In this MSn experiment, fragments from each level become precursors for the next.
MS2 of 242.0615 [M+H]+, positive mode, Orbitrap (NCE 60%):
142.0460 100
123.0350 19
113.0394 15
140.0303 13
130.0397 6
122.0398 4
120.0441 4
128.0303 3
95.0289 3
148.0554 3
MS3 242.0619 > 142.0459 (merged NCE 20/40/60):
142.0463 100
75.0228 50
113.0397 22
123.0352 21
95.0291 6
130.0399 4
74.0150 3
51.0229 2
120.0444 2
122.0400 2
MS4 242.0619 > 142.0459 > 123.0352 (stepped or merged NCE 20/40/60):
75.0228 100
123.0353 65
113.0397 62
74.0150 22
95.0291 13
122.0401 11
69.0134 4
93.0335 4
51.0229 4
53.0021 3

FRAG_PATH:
C11H10F2NO3+ -(C4H4O3)-> C7H6F2N+
FORMULA	C11H9F2NO3
SMILES	O=C(O)C1CC(=O)N(c2c(F)cccc2F)C1
